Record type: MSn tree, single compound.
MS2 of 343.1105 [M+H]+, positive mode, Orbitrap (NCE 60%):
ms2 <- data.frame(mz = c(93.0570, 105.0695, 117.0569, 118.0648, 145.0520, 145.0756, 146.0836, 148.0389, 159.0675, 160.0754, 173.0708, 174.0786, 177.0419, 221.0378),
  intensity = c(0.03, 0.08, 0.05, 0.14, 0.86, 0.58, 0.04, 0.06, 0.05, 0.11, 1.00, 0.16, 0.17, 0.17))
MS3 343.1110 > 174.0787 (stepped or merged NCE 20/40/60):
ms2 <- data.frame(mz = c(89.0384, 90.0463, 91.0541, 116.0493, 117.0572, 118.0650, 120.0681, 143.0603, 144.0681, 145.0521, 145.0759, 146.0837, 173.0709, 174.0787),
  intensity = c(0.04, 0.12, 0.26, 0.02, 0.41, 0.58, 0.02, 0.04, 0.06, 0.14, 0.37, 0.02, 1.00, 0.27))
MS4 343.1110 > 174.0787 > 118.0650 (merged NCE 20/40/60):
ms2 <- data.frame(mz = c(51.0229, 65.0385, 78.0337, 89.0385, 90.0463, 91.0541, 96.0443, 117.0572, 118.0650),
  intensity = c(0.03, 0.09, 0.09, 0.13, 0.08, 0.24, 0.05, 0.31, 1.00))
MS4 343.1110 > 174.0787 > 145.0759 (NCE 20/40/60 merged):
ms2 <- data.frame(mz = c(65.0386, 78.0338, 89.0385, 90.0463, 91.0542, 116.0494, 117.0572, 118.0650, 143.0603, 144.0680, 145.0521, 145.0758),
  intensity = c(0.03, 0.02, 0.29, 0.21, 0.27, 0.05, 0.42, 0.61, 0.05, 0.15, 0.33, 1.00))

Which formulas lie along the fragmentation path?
C18H19N2O3S+ -(C8H9O2S)-> C10H10N2O+ -(C2H2NO)-> C8H8N+
C18H19N2O3S+ -(C8H9O2S)-> C10H10N2O+ -(CHO)-> C9H9N2+
Formula	C18H18N2O3S
Smiles	Cc1cccc(CS(=O)(=O)NCc2ccc(-c3ccco3)nc2)c1
